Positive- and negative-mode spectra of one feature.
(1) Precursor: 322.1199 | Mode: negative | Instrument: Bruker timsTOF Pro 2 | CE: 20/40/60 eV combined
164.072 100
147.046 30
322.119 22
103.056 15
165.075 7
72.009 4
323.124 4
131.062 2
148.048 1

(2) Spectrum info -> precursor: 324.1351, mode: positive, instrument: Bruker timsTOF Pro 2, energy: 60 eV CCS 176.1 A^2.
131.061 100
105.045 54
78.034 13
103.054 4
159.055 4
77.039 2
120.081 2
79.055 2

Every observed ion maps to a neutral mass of 323.1272 from 322.1199 as [M-H]-, 323.1278 from 324.1351 as [M+H]+.
- Identify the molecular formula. C18H17N3O3
- Interpreted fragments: from the [M-H]- precursor, 164.072 C9H10NO2-, 147.046 C9H7O2-, 103.056 C8H7-, 72.009 C2H2NO2-
- Predicted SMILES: O=C(Cc1cn2ccccc2n1)NC(Cc1ccccc1)C(=O)O
